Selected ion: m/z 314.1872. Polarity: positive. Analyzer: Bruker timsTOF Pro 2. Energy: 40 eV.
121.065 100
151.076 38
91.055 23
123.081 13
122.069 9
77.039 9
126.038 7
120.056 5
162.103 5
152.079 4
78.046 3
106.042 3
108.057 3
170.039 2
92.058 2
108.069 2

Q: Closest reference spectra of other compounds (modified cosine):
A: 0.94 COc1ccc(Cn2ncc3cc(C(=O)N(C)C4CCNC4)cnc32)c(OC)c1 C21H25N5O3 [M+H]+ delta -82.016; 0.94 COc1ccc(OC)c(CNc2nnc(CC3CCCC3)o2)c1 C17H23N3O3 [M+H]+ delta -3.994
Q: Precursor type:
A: [M+H]+
Q: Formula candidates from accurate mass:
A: C13H26F3N3S (-0.1 ppm), C18H23N3O2 (+2.9 ppm), C10H28ClN7S (-5.2 ppm); 26 CHNOPSFCl formulas within 10 ppm
Q: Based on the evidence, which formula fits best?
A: C18H23N3O2
Q: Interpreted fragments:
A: 151.076 C9H11O2+; 123.081 C8H11O+; 121.065 C8H9O+; 91.055 C7H7+; 77.039 C6H5+
Q: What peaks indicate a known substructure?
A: 91.055 = benzyl/tropylium; 77.039 = phenyl
Q: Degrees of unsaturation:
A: 9
Q: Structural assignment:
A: COc1ccc(OC)c(CNc2cccnc2N2CCCC2)c1
